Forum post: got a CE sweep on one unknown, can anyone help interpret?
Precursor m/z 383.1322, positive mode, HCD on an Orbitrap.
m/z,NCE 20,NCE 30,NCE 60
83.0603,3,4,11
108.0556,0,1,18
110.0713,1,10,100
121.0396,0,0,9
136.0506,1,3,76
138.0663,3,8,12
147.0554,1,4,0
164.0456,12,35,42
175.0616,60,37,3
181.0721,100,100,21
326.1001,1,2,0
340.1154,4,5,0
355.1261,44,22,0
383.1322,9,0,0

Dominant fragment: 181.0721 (C7H9N4O2+) at low energy, 110.0713 (C5H8N3+) at high energy.
adduct: [M+H]+
fragments: 181.0721 C7H9N4O2+, 175.0616 C8H7N4O+, 164.0456 C7H6N3O2+, 138.0663 C6H8N3O+, 136.0506 C6H6N3O+, 110.0713 C5H8N3+, 108.0556 C5H6N3+, 83.0603 C4H7N2+
formula: C15H14N10O3
smiles: Cn1ccnc1C1(CNC(=O)c2ccc(-c3nn[nH]n3)cn2)NC(=O)NC1=O
